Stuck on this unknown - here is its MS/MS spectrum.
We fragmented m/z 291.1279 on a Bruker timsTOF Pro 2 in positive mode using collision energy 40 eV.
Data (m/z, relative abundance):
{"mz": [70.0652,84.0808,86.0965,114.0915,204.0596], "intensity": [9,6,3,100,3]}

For [M+H]+ the neutral molecule weighs 291.1279 - 1.0073 = 290.1206.
Formula: C14H18N4OS, +1.7 ppm, RDBE 8 (one of 29 candidates at 10 ppm).
Working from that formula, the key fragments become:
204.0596 C10H10N3S+, loss of morpholine (C4H9NO)
114.0915 C6H12NO+, loss of C8H7N3S
84.0808 C5H10N+, loss of C9H9N3OS
70.0652 C4H8N+, loss of C10H11N3OS
Fragment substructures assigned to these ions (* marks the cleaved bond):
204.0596 *CCSc1ncn(-c2ccccc2)n1
114.0915 *CCN1CCOCC1
In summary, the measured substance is c1ccccc1-n1cnc(SCCN2CCOCC2)n1, of composition C14H18N4OS.
